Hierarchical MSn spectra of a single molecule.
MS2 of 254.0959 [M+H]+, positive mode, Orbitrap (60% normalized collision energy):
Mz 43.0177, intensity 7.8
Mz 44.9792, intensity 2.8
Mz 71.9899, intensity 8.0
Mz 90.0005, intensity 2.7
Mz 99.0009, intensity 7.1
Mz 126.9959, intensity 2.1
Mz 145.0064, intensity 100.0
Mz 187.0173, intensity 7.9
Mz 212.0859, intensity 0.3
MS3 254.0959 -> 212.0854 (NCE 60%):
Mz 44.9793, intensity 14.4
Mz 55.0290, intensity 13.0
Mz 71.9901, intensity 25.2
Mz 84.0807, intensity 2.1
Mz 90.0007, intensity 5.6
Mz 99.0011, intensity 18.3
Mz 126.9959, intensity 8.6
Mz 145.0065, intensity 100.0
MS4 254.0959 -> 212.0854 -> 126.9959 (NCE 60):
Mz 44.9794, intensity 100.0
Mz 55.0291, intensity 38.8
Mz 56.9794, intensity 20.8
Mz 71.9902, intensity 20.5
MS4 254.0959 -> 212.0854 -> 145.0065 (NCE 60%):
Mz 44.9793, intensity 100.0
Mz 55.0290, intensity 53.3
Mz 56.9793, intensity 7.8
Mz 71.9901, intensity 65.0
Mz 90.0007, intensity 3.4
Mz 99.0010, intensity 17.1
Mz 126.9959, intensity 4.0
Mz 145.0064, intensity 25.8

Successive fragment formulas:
C11H16N3O2S+ -(C2H2O)-> C9H14N3OS+ -(C5H11N)-> C4H3N2OS+
FORMULA	C11H15N3O2S
SMILES	CC(=O)Nc1nc(C(=O)N2CCCCC2)cs1
